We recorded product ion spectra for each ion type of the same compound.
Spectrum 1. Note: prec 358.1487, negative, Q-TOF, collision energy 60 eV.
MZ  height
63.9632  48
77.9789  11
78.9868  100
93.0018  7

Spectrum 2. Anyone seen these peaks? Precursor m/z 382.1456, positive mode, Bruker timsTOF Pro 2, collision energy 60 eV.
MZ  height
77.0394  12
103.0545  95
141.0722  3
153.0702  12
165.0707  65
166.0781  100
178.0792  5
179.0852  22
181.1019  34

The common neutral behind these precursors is 359.1560 from 358.1487 as [M-H]-; 359.1564 from 382.1456 as [M+Na]+.
FORMULA	C20H25NO3S
FRAGMENTS	from the [M-H]- precursor, 93.0018 C2H5O2S-; 78.9868 CH3O2S-; 77.9789 CH2O2S-; 63.9632 O2S-
SMILES	CC(C)CS(=O)(=O)CC(=O)NC(C)(c1ccccc1)c1ccccc1
NAME	N-(1,1-diphenylethyl)-2-(2-methylpropanesulfonyl)acetamide
